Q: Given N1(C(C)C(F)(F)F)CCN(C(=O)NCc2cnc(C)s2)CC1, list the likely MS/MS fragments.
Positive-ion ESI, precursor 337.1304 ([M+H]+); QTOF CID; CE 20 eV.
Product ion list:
        mass     Relative          Ion
--------------------------------------
     183.111         1000   C7H14F3N2+
     337.131          254 C13H20F3N4OS+
     155.028          115    C6H7N2OS+
     209.091           52  C8H12F3N2O+
     112.022           49      C5H6NS+
     100.022           23
CCS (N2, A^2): 178.6
